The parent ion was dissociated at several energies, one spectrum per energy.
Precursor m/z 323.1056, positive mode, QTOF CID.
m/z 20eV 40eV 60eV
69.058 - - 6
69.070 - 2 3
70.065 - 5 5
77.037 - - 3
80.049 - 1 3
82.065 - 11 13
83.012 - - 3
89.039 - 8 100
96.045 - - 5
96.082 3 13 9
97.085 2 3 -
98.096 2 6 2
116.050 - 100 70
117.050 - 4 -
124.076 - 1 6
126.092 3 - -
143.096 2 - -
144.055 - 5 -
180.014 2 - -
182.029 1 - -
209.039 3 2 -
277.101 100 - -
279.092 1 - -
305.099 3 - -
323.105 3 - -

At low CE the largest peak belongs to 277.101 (C14H17N2O2S+); by high CE, 89.039 (C7H5+) is largest.
Determine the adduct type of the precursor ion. [M+H]+
What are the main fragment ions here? 277.101 C14H17N2O2S+; 116.050 C8H6N+; 96.082 C6H10N+; 89.039 C7H5+; 82.065 C5H8N+
Formula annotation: C15H18N2O4S
Record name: 1-(5-cyano-2-methylbenzenesulfonyl)-3-methylpiperidine-4-carboxylic acid
Which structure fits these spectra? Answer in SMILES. Cc1ccc(C#N)cc1S(=O)(=O)N1CCC(C(=O)O)C(C)C1
